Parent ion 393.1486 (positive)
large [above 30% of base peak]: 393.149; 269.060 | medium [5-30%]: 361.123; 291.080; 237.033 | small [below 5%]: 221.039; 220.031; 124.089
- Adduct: [M+H]+
- Give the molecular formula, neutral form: C19H24N2O5S
- Please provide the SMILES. COCc1nc(OC)c2c(C)c(C(=O)OC3C4CCOC4C3(C)C)sc2n1
- Instrument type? Bruker timsTOF Pro 2
- Collision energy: 20 eV
- Collision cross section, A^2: 198.1
